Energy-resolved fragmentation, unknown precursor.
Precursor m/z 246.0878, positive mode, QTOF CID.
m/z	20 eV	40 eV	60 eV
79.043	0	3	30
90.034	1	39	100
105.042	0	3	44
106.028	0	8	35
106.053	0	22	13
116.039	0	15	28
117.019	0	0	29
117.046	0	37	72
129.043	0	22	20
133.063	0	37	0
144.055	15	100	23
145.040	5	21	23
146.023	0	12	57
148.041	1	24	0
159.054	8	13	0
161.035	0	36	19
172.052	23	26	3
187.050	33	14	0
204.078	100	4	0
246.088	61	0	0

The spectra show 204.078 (C10H10N3O2+) as the strongest signal at low energy, with 90.034 (C6H4N+) taking its place at high energy.
ADDUCT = [M+H]+
FORMULA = C12H11N3O3
SMILES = COc1cc(C#N)ccc1OCc1noc(C)n1
